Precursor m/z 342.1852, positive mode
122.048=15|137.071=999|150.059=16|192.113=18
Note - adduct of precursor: [M+H]+. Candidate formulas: C16H27N3O3S (+1.8 ppm), C11H22F3N7O2 (-2.3 ppm), C16H27F4NS (-6.2 ppm); 39 CHNOPSFCl formulas within 10 ppm. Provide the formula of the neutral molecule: C16H27N3O3S. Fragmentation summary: 137.071 C7H9N2O+. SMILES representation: CC(C)c1cc(C(=O)N(C)C2CCS(=O)(=O)C2)nn1C(C)(C)C. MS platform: Bruker timsTOF Pro 2. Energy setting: 40 eV. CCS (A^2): 181.9.
